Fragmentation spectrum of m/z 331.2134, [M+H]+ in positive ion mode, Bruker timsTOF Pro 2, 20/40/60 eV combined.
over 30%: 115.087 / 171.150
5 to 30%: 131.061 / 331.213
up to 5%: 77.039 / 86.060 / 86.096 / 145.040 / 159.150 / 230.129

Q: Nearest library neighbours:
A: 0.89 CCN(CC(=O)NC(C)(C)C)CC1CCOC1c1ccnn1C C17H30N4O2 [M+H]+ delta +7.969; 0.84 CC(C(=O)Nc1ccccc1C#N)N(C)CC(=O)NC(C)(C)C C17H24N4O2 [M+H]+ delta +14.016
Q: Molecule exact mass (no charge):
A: 330.2056
Q: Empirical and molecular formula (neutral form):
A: C18H26N4O2
Q: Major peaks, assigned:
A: 171.150 C9H19N2O+, 131.061 C8H7N2+, 115.087 C5H11N2O+
Q: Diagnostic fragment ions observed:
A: 77.039 = phenyl
Q: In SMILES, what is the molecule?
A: CCN(CCc1nc(-c2ccccc2)no1)CC(=O)NC(C)(C)C
